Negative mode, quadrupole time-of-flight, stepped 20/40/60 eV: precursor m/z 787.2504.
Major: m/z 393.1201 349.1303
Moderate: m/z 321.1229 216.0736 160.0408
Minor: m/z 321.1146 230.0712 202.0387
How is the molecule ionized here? [2M-H]-. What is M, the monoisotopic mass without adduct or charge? 394.1277. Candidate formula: C20H18N4O5. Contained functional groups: carboxylic acid, amide, benzene ring. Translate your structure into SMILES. Cc1c(C(=O)NC(C(=O)O)c2ccccc2)nnn1-c1ccc2c(c1)OCCO2.
